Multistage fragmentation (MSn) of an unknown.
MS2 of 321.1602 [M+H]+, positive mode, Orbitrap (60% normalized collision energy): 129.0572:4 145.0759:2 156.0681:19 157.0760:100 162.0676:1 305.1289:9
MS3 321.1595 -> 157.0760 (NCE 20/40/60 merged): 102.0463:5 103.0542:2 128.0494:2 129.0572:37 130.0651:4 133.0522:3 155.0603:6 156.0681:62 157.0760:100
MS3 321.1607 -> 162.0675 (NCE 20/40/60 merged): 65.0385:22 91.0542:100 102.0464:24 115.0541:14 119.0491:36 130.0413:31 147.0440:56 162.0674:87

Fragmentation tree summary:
C20H21N2O2+ -(C10H12O2)-> C10H9N2+
C20H21N2O2+ -(C10H11N2)-> C10H10O2+
Formula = C20H20N2O2
Smiles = COc1cc2c(cc1OC)CN(c1ccnc3ccccc13)CC2
Name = 4-(6,7-dimethoxy-1,2,3,4-tetrahydroisoquinolin-2-yl)quinoline
